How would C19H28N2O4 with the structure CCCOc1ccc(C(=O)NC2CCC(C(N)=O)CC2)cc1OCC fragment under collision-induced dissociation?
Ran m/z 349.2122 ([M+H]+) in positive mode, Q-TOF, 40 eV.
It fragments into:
+++ [30-100%]: [81.0702 [C6H9+] 83.0858 [C6H11+] 111.0449 126.0922 [C7H12NO+] 137.0240 139.0762 [C8H11O2+] 165.0550 [C9H9O3+] 207.1020 [C12H15O3+]]
